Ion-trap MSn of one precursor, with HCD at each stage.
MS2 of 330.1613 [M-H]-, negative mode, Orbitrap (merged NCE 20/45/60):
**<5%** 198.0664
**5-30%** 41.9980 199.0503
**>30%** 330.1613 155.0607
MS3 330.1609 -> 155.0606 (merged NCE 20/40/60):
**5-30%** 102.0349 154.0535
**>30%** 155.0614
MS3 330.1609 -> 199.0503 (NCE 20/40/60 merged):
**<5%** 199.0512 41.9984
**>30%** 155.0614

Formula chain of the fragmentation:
C21H20N3O- -(C11H13NO)-> C10H7N2-
- Predicted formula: C21H21N3O
- Structure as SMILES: Cc1ccc(C(C)NC(=O)c2ccc(-c3cccnc3)nc2)c(C)c1
